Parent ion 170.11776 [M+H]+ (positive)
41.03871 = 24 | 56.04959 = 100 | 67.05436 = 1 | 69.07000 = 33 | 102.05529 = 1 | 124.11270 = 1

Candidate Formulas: C9H15NO2 (+1.2 ppm)
Formula: C9H15NO2
Fragments: 69.07000 C5H9+, 56.04959 C3H6N+, 41.03871 C3H5+
Smiles: O=C(O)C1CCN1C1CCCC1
Instrument: Orbitrap ID-X
Collision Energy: NCE 60
